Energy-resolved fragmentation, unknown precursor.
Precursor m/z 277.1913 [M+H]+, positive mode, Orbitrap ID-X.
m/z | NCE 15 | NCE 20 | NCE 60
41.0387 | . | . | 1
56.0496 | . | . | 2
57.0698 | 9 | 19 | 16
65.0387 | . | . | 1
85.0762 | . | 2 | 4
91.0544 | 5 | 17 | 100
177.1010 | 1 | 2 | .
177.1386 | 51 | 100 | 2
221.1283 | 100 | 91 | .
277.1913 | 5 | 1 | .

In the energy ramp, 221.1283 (C12H17N2O2+) starts as the base peak and 91.0544 (C7H7+) ends as it.
{"fragments": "221.1283 C12H17N2O2+, 177.1386 C11H17N2+, 91.0544 C7H7+, 57.0698 C4H9+", "formula": "C16H24N2O2", "smiles": "CC(C)(C)OC(=O)N1CCN(Cc2ccccc2)CC1"}
